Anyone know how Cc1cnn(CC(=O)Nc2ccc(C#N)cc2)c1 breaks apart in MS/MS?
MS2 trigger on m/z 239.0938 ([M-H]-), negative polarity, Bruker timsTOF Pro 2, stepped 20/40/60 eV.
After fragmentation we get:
(81.0470 5),
(90.0358 2),
(115.0306 3),
(117.0464 86),
(121.0410 6),
(143.0251 25),
(239.0940 100)
CCS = 157.4
